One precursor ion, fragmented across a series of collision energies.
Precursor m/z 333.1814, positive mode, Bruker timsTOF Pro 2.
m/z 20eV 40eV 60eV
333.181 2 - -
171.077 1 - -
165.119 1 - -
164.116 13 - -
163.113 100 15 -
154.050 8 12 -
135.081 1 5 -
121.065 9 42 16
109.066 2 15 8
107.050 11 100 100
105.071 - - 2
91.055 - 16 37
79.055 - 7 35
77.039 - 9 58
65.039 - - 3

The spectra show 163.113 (C11H15O+) as the strongest signal at low energy, with 107.050 (C7H7O+) taking its place at high energy.
Q: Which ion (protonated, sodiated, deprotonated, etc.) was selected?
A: [M+H]+
Q: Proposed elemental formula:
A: C18H24N2O4
Q: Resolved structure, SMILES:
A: CC(C)COc1ccccc1CNC(=O)CCN1C(=O)CCC1=O
